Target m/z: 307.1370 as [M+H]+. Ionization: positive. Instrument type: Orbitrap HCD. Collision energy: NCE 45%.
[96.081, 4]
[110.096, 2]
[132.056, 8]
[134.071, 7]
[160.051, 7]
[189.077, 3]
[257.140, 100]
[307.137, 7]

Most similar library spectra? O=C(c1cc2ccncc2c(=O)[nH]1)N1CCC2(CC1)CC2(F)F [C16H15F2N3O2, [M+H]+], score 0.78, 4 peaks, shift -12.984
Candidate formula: C15H16F2N4O
RDBE: 9
Molecular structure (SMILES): O=C(Cn1ncc2ncccc21)N1CCC2(CC1)CC2(F)F
